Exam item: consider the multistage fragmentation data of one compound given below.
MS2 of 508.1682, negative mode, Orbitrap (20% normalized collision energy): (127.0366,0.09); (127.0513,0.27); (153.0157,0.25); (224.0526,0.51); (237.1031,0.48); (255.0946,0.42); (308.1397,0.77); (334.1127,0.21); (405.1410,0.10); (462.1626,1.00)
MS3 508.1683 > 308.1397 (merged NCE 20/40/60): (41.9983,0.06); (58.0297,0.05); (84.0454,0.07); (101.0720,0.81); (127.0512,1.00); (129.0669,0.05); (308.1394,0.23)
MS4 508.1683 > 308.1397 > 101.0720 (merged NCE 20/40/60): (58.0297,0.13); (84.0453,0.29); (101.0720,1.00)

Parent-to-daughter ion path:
C27H24F2N3O5- -(C9H6F2O3)-> C18H18N3O2- -(C14H9NO)-> C4H9N2O-
Adduct: [M+HCOO]-
Anyone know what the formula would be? C26H23F2N3O3
Write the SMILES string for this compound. CC(NC(=O)Cc1cc(F)cc(F)c1)C(=O)NC1C(=O)N(C)c2ccccc2-c2ccccc21
